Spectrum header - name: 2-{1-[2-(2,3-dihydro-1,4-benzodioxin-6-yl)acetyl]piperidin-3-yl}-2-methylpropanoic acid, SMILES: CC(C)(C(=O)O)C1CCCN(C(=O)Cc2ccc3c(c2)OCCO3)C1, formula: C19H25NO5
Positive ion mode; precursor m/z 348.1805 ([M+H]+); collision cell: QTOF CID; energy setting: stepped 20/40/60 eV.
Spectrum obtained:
(121.0654,3) [C8H9O+] / (123.0447,7) [C7H7O2+] / (126.1283,11) [C8H16N+] / (149.0604,72) [C9H9O2+] / (154.1234,50) [C9H16NO+] / (172.1338,16) [C9H18NO2+] / (302.1764,7) [C18H24NO3+] / (348.1812,100) [C19H26NO5+]
